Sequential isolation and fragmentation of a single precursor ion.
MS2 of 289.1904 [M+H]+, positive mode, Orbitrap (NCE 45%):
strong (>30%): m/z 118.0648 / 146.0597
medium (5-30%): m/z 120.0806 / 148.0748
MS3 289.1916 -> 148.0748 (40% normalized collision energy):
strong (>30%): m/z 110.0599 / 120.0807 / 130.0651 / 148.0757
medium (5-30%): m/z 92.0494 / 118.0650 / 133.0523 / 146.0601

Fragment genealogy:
C17H25N2O2+ -(C8H15NO)-> C9H10NO+
Composition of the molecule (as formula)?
C17H24N2O2
Tentative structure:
c1(C2CC2)ncccc1C(=O)N1CCC(CO)(CCC)C1
